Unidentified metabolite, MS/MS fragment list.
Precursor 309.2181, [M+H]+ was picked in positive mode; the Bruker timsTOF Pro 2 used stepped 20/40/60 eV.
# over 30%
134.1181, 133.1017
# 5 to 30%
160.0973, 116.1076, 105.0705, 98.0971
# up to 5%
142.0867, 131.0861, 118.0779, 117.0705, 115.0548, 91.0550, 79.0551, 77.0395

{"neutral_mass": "308.2100", "fragments": "134.1181 C6H16NO2+, 133.1017 C10H13+, 116.1076 C6H14NO+", "diagnostic_ions": "91.0550 = benzyl/tropylium", "formula": "C17H28N2O3", "groups": "alcohol, urea, benzene ring", "smiles": "Cc1cc(C)c(CNC(=O)N(CC(C)O)C(C)CO)c(C)c1"}
